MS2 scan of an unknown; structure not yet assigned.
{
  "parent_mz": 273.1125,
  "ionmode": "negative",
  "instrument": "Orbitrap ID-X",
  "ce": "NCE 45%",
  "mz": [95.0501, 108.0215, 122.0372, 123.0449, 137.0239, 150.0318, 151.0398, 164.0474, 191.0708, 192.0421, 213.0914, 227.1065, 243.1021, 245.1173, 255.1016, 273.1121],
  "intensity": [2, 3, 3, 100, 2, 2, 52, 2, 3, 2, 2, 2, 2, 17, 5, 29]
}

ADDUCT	[M-H]-
FORMULA	C16H18O4
SMILES	C1(C)C=CC2CCC(=O)CC23C(=O)C(O)=C(C)C(=O)C13
